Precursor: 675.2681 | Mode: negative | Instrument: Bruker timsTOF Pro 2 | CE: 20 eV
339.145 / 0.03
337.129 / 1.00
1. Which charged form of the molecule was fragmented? [2M-H]-
2. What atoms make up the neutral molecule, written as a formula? C18H18N4O3
3. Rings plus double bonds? 12
